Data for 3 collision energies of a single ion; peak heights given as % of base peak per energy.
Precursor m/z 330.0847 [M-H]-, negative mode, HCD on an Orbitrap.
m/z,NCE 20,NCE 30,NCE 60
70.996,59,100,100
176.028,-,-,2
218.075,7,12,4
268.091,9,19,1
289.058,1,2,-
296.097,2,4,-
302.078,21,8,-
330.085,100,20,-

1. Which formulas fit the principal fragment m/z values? 218.075 C11H12N3S-
2. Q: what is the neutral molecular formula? C15H17N5S2
3. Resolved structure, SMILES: n1nc(C)c(CNc2ncnc3sc4c(c23)CCC(C)C4)s1
